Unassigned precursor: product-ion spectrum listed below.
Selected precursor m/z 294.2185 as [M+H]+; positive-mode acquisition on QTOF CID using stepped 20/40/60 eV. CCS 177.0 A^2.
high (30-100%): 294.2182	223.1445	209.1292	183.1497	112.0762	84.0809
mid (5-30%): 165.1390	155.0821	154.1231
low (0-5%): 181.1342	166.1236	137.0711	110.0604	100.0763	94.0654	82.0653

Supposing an [M+H]+ ion, M works out to 294.2185 - 1.0073 = 293.2112 Da.
My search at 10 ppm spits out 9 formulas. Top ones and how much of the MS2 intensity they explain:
C9H27N9S +0.7 ppm, 66%
C16H27N3O2 +3.1 ppm, 100%
C11H28ClN7 +6.0 ppm, 59%
C9H24FN9O +8.3 ppm, 43%
Result: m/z 165.1390 explained (C10H17N2+, C16H27N3O2); not explained (C9H27N9S).
Selected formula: C16H27N3O2 (error +3.1 ppm, RDBE 5).
Peak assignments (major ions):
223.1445 C12H19N2O2+, loss of C4H9N
209.1292 C11H17N2O2+, loss of C5H11N
183.1497 C10H19N2O+, loss of C6H9NO
112.0762 C6H10NO+, loss of C10H18N2O
84.0809 C5H10N+, loss of C11H18N2O2; tetrahydropyridinium (piperidine type)
Candidate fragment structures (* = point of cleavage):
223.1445 *C(=O)C1CCCN(C(=O)NCC2CCC2)C1
209.1292 *C(=O)N1CCCC(C(=O)NCC2CC2)C1
183.1497 *N1CCCC(C(=O)NCC2CC2)C1
112.0762 *C(=O)NCC1CCC1
Verdict: O=C(NCC1CC1)C1CCCN(C(=O)NCC2CCC2)C1 (formula C16H27N3O2).
